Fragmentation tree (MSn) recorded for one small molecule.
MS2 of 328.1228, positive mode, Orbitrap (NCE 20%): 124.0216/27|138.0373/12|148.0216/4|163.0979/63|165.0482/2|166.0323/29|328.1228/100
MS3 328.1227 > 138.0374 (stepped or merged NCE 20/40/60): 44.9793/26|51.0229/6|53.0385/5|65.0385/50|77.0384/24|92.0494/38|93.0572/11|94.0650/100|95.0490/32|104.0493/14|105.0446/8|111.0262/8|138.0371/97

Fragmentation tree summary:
C16H18N5OS+ -(C9H10N4O)-> C7H8NS+
ADDUCT	[M+H]+
FORMULA	C16H17N5OS
SMILES	CC(C)c1nnc2ccc(SCC(=O)Nc3ccccc3)nn12
